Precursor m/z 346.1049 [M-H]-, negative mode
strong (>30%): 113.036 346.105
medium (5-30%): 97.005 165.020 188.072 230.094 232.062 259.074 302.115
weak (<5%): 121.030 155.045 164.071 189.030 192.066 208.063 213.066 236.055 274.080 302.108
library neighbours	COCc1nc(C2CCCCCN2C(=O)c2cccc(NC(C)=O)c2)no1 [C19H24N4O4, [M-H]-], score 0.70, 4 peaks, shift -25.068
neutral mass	347.1117
candidate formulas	C16H17N3O6 (+1.3 ppm), C10H26N3O4PS2 (+5.6 ppm), C13H18F5NO4 (-9.9 ppm); 79 CHNOPSFCl formulas within 10 ppm
formula	C16H17N3O6
smiles	COCc1nc(C2COCCN2C(=O)c2cccc(C(=O)O)c2)no1
instrument	Bruker timsTOF Pro 2
collision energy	20 eV
ccs	177.4
